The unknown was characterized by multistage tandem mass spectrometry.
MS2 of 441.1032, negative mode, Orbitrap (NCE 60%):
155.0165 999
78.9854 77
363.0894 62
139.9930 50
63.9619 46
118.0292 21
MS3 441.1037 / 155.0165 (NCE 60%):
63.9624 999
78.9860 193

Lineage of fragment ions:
C21H18FN4O4S-, minus C14H11FN4O2 gives C7H7O2S-
- Ionized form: [M-H]-
- What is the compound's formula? C21H19FN4O4S
- Write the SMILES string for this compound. CC1(c2ccc(S(C)(=O)=O)cc2)NC(=O)N(Cc2ccn(-c3ccccc3F)n2)C1=O
